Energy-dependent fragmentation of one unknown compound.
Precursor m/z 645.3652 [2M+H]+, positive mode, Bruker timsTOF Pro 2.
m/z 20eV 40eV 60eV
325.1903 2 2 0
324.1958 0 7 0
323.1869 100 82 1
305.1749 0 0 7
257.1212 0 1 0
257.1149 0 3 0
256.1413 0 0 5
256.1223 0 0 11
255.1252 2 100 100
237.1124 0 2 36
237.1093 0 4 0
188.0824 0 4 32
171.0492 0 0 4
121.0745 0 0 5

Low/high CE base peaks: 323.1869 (C19H23N4O+) / 255.1252 (C14H15N4O+).
formula: C19H22N4O
smiles: O=C(Nc1cccc(NC2CCCC2)c1)c1ccnc(C2CC2)n1
